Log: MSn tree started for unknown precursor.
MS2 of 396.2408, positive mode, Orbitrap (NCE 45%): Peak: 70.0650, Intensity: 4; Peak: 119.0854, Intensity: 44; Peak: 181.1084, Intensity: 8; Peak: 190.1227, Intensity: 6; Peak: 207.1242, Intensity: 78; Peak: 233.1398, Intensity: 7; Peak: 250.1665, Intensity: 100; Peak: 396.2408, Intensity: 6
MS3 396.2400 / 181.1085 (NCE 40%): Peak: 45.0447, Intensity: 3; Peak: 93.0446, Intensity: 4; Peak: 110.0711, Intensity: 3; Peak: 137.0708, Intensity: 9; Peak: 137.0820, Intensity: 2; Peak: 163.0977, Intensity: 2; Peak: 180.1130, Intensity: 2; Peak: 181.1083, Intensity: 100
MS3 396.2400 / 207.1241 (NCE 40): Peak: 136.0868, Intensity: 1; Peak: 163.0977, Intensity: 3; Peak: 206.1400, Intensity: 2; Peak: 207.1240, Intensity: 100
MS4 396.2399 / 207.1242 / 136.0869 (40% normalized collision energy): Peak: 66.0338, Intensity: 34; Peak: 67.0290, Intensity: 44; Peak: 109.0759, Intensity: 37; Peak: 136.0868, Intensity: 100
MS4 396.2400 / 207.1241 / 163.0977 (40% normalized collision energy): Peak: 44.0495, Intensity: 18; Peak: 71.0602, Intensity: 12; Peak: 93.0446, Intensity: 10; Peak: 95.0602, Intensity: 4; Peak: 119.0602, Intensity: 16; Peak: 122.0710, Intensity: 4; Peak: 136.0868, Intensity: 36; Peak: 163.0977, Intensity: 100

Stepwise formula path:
C22H30N5O2+, minus C14H17NO gives C8H13N4O+
C22H30N5O2+, minus C12H15NO gives C10H15N4O+, minus C3H5NO gives C7H10N3+
C22H30N5O2+, minus C12H15NO gives C10H15N4O+, minus C2H4O gives C8H11N4+
1. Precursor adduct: [M+H]+
2. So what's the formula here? C22H29N5O2
3. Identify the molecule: 2-(3-ethylphenyl)-1-{4-[6-(morpholin-4-yl)pyrimidin-4-yl]piperazin-1-yl}ethan-1-one
4. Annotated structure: CCc1cccc(CC(=O)N2CCN(c3cc(N4CCOCC4)ncn3)CC2)c1
